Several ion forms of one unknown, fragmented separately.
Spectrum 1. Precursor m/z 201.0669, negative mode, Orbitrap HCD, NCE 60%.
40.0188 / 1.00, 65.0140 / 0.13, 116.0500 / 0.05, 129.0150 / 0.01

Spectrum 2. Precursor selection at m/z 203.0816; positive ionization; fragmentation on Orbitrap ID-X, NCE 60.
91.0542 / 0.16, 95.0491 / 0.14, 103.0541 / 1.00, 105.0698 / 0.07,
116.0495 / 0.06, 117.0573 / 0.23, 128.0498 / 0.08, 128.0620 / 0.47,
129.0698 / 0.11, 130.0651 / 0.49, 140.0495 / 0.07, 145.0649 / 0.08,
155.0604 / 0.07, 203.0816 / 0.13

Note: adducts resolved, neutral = 202.0742 from 201.0669 as [M-H]-; 202.0743 from 203.0816 as [M+H]+.
{"formula": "C11H10N2O2", "fragments": "from the [M+H]+ precursor, 155.0604 C10H7N2+, 140.0495 C10H6N+, 128.0498 C9H6N+, 91.0542 C7H7+", "smiles": "Cc1ccccc1-c1cc(C(=O)O)[nH]n1"}
